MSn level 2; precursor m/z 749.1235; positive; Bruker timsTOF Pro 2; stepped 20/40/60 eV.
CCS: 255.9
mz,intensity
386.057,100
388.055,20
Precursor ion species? [2M+Na]+. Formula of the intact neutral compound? C18H15ClFNO4.
